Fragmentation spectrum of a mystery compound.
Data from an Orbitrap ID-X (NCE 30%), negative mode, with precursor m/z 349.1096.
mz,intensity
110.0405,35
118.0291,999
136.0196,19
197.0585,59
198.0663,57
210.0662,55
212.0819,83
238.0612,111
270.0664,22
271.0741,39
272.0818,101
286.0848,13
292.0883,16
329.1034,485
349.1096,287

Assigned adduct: [M-H]-. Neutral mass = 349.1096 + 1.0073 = 350.1169 Da.
With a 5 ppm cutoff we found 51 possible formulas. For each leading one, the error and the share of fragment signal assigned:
C11H19FN6O4S -1.1 ppm, 74%
C9H13F3N10O2 -1.8 ppm, 77%
C19H15FN4O2 -2.9 ppm, 100%
C10H17F2N8O2P -3.3 ppm, 100%
C11H17ClF2N8O -3.8 ppm, 97%
Equal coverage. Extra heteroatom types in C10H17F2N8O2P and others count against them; C19H15FN4O2 stands (-2.9 ppm, RDBE 14).
Fragment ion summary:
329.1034 C19H13N4O2-, loss of hydrogen fluoride (FH)
238.0612 C13H8N3O2-, loss of C6H6FN
212.0819 C12H10N3O-, loss of C7H4FNO
197.0585 C11H7N3O-, loss of C8H7FNO
118.0291 C7H4NO-, loss of C12H10FN3O
Putative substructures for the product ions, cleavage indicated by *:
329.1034 *c1ccccc1NC(=O)Cn1ccc2ccc(-c3nnc(C)o3)cc21
238.0612 *C(=O)Cn1ccc2ccc(-c3nnc(C)o3)cc21
212.0819 *Cn1ccc2ccc(-c3nnc(C)o3)cc21
197.0585 *n1ccc2ccc(-c3nnc(C)o3)cc21
The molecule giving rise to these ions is Cc1nnc(-c2ccc3ccn(CC(=O)Nc4ccccc4F)c3c2)o1 (C19H15FN4O2).
